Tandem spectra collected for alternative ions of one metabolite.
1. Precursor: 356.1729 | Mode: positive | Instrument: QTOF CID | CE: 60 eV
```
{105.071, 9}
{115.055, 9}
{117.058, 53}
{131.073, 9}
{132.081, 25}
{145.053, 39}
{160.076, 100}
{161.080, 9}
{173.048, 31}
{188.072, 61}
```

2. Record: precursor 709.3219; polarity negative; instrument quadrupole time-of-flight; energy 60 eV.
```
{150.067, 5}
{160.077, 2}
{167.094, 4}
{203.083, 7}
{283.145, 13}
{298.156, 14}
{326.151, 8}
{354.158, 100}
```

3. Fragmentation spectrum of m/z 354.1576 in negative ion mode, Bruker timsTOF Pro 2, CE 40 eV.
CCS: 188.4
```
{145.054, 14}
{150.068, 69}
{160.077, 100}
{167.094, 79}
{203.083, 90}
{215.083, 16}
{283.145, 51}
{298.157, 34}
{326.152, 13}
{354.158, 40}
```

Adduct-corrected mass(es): 355.1656 from 356.1729 as [M+H]+; 355.1646 from 709.3219 as [2M-H]-; 355.1649 from 354.1576 as [M-H]-.
1. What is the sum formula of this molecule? C18H21N5O3
2. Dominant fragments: from the [M-H]- precursor, 298.157 C17H20N3O2-, 203.083 C11H11N2O2-, 167.094 C7H11N4O-, 160.077 C10H10NO-, 150.068 C7H8N3O-
3. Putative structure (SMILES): CC1(C)C(=O)Nc2ccc(C(=O)N3CCCCC3c3nc(=O)[nH][nH]3)cc21
4. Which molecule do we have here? 3,3-dimethyl-5-[2-(5-oxo-2,5-dihydro-1H-1,2,4-triazol-3-yl)piperidine-1-carbonyl]-2,3-dihydro-1H-indol-2-one
